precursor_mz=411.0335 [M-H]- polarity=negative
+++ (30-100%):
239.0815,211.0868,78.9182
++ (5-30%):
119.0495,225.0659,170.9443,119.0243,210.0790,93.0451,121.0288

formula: C20H17BrN2O3
smiles: COc1ccc(C(=O)Nc2cccnc2)cc1COc1ccccc1Br
instrument: Orbitrap ID-X
collision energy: NCE 60
